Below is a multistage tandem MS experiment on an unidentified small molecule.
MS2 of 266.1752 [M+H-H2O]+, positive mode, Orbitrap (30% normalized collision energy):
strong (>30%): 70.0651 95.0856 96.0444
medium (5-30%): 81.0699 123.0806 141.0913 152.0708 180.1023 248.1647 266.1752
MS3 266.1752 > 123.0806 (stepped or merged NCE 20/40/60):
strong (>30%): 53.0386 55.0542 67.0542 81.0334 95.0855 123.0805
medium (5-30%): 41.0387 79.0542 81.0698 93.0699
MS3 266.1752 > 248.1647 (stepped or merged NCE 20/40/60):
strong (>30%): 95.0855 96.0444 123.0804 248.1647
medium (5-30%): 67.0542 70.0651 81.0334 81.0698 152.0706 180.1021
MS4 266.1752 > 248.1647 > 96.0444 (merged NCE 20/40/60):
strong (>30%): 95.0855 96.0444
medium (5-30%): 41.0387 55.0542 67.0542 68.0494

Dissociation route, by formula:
C15H24NO3+ -(C7H13NO2)-> C8H11O+
C15H24NO3+ -(H2O)-> C15H22NO2+ -(C10H16O)-> C5H6NO+
Formula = C15H25NO4
Class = Carbonyl compounds
Smiles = CC(C(=O)CCCCC(O)C(C)O)C(=O)N1C=CCC1
